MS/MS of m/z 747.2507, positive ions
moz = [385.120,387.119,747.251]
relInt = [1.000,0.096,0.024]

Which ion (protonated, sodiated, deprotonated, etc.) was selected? [2M+Na]+. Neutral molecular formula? C18H22N2O4S. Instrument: Bruker timsTOF Pro 2. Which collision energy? 20/40/60 eV combined. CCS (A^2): 278.1.
